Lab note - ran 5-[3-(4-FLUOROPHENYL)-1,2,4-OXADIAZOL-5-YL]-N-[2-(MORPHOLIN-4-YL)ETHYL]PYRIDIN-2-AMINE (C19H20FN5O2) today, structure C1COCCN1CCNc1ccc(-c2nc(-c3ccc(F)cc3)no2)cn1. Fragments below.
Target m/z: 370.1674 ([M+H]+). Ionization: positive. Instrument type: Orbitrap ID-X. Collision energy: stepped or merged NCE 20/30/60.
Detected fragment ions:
30-100%:
120.0679, 283.0988 [C15H12FN4O+], 370.1665 [C19H21FN5O2+]
5-30%:
114.0910 [C6H12NO+], 137.0707
0-5%:
67.0414 [C4H5N+], 95.0601 [C5H7N2+], 96.0679, 119.0602 [C7H7N2+], 146.0711 [C8H8N3+]
